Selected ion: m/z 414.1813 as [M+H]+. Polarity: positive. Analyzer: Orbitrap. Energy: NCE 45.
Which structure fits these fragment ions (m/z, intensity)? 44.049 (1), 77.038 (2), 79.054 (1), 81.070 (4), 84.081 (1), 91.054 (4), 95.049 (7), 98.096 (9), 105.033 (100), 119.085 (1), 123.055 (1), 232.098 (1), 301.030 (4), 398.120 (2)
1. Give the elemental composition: C25H23N3O3
2. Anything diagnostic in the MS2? 105.033 = benzoyl, 91.054 = benzyl/tropylium
3. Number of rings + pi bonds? 16
4. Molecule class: Organoheterocyclic compounds / Benzimidazoles
5. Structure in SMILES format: COC(=O)c1ccc2c(c1)nc(NC(=O)c1ccccc1)n2CCCc1ccccc1
